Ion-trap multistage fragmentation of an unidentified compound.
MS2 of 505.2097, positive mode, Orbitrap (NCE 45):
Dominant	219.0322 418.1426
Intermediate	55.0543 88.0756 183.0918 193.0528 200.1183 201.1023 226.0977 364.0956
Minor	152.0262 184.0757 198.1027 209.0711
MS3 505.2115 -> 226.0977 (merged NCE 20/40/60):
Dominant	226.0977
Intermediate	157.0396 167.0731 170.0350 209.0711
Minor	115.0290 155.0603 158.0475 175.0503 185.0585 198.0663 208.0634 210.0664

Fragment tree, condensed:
C27H30ClN6O2+ -(C14H18ClN3O)-> C13H12N3O+
Adduct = [M+H]+
Formula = C27H29ClN6O2
Class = Anilides
Smiles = Cc1c(C(=O)Nc2ccc(N3CCC(N4CCOCC4)CC3)c(C#N)c2)cnn1-c1ccc(Cl)cc1
